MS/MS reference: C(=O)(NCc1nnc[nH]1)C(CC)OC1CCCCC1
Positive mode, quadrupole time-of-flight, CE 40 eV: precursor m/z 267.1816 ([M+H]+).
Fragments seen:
70.0409 64 C2H4N3+
82.0406 638 C3H4N3+
83.0860 55 C6H11+
99.0669 999 C3H7N4+
109.0511 32 C4H5N4+
139.0981 27 C6H11N4+
CCS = 168.2
